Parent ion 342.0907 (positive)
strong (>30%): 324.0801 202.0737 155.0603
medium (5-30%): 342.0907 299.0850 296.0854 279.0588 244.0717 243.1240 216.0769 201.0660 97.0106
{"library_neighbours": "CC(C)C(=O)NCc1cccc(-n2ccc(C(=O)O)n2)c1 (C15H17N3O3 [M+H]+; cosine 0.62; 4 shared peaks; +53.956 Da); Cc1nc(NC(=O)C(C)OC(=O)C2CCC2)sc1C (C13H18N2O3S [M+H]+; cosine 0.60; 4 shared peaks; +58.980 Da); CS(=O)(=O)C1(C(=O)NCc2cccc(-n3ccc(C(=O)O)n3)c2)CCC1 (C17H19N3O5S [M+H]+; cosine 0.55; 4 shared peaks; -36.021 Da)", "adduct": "[M+H]+", "neutral_mass": "341.0834", "candidate_formulas": "C17H15N3O3S (0.0 ppm), C9H16F5N3O3S (+0.5 ppm), C16H17ClFNO4 (+1.2 ppm), C25H11NO (-1.9 ppm), C10H15N9OS2 (-2.0 ppm); 43 CHNOPSFCl formulas within 5 ppm", "formula": "C17H15N3O3S", "smiles": "n1c(C(=O)O)ccn1-c1cccc(CNC(=O)Cc2cccs2)c1", "instrument": "Orbitrap ID-X, MSn scans merged into one pseudo-MS2", "collision_energy": "stepped or merged NCE 15/20/40/60"}
